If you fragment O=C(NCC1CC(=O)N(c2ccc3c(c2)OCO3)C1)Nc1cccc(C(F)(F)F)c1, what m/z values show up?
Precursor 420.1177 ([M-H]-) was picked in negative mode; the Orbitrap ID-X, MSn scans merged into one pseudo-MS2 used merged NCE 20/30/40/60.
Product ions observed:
50.0035 2
68.9957 3
74.0036 3
100.0193 6
120.0255 18
140.0317 3
160.0377 100
